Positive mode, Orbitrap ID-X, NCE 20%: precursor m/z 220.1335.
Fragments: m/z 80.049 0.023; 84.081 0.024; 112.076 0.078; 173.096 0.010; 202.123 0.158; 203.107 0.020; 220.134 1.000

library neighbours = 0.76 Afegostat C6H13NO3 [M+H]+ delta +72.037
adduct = [M+H]+
formula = C13H17NO2
neutral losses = H2O (water) to 202.123
smiles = COc1ccc(C(=O)C2CCNCC2)cc1
